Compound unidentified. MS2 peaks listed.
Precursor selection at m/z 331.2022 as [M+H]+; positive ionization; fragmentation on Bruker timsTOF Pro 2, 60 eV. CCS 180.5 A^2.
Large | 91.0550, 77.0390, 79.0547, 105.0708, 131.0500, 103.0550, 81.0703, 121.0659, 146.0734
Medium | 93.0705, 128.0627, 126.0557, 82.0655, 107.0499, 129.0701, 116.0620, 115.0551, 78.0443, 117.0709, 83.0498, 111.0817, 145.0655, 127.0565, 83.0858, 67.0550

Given [M+H]+, one obtains M = 331.2022 - 1.0073 = 330.1949 Da.
Mass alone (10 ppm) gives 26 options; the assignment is C19H26N2O3, error +1.8 ppm, RDBE 8.
Product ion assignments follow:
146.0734 C10H10O+, loss of C9H17N2O2
131.0500 C9H7O+, loss of C10H20N2O2
121.0659 C8H9O+, loss of C11H18N2O2
105.0708 C8H9+, loss of C11H18N2O3
103.0550 C8H7+, loss of C11H20N2O3
91.0550 C7H7+, loss of C12H20N2O3
81.0703 C6H9+, loss of C13H18N2O3
79.0547 C6H7+, loss of C13H20N2O3
77.0390 C6H5+, loss of C13H22N2O3; phenyl
The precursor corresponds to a C19H26N2O3 species with structure COc1ccccc1C1(CNC(=O)N2CCC3(CCOC3)C2)CC1.
